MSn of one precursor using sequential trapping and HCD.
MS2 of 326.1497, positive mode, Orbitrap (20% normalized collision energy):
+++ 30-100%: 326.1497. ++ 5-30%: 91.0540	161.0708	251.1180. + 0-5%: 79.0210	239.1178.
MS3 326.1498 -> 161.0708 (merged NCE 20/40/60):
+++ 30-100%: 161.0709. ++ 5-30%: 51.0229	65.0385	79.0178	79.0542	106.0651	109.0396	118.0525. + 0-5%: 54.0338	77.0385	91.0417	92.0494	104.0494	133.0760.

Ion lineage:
C18H20N3O3+ -(C9H11NO2)-> C9H9N2O+
Which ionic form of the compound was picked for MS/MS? [M+H]+
Which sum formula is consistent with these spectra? C18H19N3O3
Elucidated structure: Cn1nccc1-c1ccc(CNC(=O)COCc2ccccc2)o1
